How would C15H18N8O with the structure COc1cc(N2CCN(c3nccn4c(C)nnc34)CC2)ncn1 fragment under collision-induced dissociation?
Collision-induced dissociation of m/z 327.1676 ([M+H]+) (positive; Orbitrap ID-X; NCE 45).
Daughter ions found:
mass:108.056 rel:51 ion:C5H6N3+ / mass:109.076 rel:21 / mass:111.055 rel:505 ion:C5H7N2O+ / mass:126.066 rel:20 ion:C5H8N3O+ / mass:135.067 rel:241 ion:C6H7N4+ / mass:137.071 rel:93 ion:C7H9N2O+ / mass:149.082 rel:46 ion:C7H9N4+ / mass:152.082 rel:1000 ion:C7H10N3O+ / mass:161.082 rel:20 ion:C8H9N4+ / mass:176.093 rel:957 ion:C8H10N5+ / mass:178.098 rel:258 ion:C9H12N3O+ / mass:202.109 rel:385 ion:C10H12N5+ / mass:327.168 rel:44 ion:C15H19N8O+
